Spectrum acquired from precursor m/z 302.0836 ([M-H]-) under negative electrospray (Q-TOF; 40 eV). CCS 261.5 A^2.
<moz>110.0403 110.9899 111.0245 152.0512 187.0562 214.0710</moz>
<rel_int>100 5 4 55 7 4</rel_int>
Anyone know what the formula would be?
C16H14FNO4
Translate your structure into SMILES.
O=C(O)CC(=O)NCc1ccccc1Oc1cccc(F)c1
